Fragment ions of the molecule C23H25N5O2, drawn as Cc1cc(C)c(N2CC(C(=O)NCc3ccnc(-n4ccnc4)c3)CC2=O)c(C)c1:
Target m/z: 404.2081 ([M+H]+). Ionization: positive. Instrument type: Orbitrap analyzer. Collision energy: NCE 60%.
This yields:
+++ [over 30%]: [148.1119]
++ [5 to 30%]: [119.0854, 158.0711, 159.0789, 229.1083]
+ [up to 5%]: [74.0961, 91.0541, 131.0603, 175.0979, 202.1225, 257.1032]
